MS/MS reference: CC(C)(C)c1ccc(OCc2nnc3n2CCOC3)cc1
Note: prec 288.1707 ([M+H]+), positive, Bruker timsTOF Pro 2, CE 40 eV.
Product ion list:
(96.0566,166) "C4H6N3+"
(110.0611,127)
(110.0719,27) "C5H8N3+"
(111.0800,77)
(138.0671,165) "C6H8N3O+"
(139.0747,999)
(232.1086,79) "C12H14N3O2+"
